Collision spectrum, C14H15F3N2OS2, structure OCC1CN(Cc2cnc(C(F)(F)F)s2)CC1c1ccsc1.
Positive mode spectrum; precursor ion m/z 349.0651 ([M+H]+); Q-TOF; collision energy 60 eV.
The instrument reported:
# Low
70.9956 91.0550 122.0208 123.0269 135.0264 149.0297
# Mid
97.0113
# High
115.9969 165.9936
